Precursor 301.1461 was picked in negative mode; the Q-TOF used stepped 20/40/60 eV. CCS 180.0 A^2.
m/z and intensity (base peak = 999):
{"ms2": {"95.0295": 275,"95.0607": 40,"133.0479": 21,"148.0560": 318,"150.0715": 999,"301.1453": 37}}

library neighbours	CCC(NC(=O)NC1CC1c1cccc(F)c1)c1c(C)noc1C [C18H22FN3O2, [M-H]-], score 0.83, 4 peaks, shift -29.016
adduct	[M-H]-
formula	C16H19FN4O
rdbe	9
smiles	c1(F)cccc(C2CC2NC(=O)NCCc2ccnn2C)c1
